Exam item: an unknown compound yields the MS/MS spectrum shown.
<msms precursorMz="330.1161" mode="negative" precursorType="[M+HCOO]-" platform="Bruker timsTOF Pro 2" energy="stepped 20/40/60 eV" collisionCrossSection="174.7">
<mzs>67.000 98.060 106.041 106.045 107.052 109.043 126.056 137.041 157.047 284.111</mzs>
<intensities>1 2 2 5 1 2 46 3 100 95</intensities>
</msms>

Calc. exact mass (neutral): 285.1176
Molecular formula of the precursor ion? C15H18F2NO5-
Annotate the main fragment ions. 284.111 C14H16F2NO3-, 157.047 C8H7F2O-, 126.056 C6H8NO2-
m/z 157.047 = C8H7F2O-
Which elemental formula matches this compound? C14H17F2NO3
Please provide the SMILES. O=C(Cc1ccc(OC(F)F)cc1)NCC1(O)CCC1
